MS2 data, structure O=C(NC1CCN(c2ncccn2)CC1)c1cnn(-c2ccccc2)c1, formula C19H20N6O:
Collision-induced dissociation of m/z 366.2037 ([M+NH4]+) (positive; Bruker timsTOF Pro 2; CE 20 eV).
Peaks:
114.092:11 151.076:100 173.129:39 349.175:11
CCS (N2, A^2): 183.3
